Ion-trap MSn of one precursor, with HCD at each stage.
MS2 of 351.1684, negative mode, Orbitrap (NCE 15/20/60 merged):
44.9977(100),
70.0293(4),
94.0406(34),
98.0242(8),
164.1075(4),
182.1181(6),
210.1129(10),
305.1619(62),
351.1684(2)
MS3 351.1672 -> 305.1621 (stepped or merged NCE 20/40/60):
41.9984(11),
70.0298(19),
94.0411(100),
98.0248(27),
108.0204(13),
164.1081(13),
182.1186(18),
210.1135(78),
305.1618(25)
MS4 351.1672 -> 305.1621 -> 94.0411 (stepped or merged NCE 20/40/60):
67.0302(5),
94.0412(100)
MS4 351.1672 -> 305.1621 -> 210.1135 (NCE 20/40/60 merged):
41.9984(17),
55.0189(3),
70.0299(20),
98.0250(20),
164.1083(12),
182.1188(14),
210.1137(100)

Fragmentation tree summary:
C16H23N4O5- -(CH2O2)-> C15H21N4O3- -(C11H17NO3)-> C4H4N3-
C16H23N4O5- -(CH2O2)-> C15H21N4O3- -(C4H5N3)-> C11H16NO3-
Adduct	[M+HCOO]-
Formula	C15H22N4O3
Smiles	O=C(NC1CCC(CO)CC1)C1CC(=O)N(c2cn[nH]c2)C1
